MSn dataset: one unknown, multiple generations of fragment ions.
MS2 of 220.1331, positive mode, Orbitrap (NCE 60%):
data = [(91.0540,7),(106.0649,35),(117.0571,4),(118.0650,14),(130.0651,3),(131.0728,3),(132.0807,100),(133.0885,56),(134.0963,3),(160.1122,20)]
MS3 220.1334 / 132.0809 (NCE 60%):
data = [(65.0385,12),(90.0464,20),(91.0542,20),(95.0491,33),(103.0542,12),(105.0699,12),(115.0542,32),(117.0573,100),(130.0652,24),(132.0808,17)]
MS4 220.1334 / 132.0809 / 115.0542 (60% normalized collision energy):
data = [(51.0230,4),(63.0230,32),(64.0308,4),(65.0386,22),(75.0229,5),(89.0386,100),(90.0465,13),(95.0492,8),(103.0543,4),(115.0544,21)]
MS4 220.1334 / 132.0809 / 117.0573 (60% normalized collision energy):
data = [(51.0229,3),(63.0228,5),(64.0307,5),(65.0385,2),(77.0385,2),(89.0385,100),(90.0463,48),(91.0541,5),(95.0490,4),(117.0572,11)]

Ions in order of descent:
C13H18NO2+, minus C4H8O2 gives C9H10N+, minus H3N gives C9H7+
C13H18NO2+, minus C4H8O2 gives C9H10N+, minus CH3 gives C8H7N+
Note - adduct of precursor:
[M+H]+
State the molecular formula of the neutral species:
C13H17NO2
Putative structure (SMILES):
CC(CC(=O)O)N1CCCc2ccccc21
